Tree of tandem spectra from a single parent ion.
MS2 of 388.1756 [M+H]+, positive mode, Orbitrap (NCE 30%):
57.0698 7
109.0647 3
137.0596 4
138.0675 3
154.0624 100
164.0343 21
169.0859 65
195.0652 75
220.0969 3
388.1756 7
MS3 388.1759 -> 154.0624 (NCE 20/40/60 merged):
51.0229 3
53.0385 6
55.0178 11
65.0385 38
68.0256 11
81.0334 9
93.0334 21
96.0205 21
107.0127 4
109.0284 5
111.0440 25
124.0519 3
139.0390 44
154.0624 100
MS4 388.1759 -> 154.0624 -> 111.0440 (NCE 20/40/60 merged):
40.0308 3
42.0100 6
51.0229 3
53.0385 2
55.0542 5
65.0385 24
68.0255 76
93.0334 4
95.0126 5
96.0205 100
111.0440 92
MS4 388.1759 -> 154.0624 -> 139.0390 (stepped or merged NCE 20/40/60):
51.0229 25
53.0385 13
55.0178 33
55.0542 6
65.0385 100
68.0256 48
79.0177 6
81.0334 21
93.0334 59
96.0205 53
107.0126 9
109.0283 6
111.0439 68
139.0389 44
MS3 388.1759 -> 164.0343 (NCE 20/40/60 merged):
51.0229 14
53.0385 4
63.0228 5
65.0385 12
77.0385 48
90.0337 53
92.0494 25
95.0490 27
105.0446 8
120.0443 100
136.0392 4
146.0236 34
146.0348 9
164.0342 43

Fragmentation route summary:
C21H26NO6+ -(C13H16NO3)-> C8H10O3+ -(C2H3O)-> C6H7O2+
C21H26NO6+ -(C13H16NO3)-> C8H10O3+ -(CH3)-> C7H7O3+
C21H26NO6+ -(C13H20O3)-> C8H6NO3+
Write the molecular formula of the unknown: C21H25NO6. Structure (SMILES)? COc1cc(C(=O)Nc2ccc(C(=O)OCC(C)C)cc2)cc(OC)c1OC.
